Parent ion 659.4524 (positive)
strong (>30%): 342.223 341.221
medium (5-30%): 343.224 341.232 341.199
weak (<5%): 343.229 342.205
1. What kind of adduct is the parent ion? [2M+Na]+
2. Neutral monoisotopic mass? 318.2307
3. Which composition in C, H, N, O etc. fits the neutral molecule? C19H30N2O2
4. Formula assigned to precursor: C38H60N4NaO4+
5. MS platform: Bruker timsTOF Pro 2
6. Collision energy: 60 eV
7. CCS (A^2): 248.6
